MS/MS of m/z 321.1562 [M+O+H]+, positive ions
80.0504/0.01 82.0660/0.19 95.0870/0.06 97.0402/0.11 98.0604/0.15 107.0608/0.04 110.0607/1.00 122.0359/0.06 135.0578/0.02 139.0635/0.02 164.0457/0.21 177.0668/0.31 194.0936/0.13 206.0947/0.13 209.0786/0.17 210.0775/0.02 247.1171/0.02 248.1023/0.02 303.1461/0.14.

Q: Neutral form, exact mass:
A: 304.1535
Q: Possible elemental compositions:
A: C15H20N4O3 (+1.5 ppm), C12H21FN4O4 (-2.2 ppm), C13H19F3N4O (+9.6 ppm); 20 CHNOPSFCl formulas within 10 ppm
Q: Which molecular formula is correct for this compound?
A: C15H20N4O3
Q: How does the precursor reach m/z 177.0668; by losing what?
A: C6H12N2O2
Q: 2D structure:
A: CCc1ncc(CNC(=O)c2n[nH]c3c2CC(C)OC3C)o1
Q: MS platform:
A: Bruker timsTOF Pro 2
Q: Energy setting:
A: stepped 20/40/60 eV
Q: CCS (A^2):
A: 180.4
